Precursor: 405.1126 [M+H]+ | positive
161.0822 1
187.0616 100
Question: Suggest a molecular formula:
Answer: C20H16N6O2S
Question: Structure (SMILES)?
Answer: Nc1c(C(=O)Nc2cccc(NC(=O)c3cccs3)c2)cnn1-c1ccccn1
Question: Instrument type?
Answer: Orbitrap ID-X
Question: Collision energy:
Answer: NCE 20
